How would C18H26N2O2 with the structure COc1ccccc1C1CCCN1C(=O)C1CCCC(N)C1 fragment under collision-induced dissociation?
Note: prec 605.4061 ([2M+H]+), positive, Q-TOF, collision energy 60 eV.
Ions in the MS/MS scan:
dominant (>30%): m/z 178.124 [C11H16NO+], 161.096 [C11H13O+], 286.182 [C18H24NO2+]
intermediate (5-30%): m/z 112.077 [C6H10NO+], 138.090 [C8H12NO+], 161.106 [C10H13N2+], 110.095 [C7H12N+], 81.071 [C6H9+]
minor (<5%): m/z 126.089
Collision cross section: 249.0
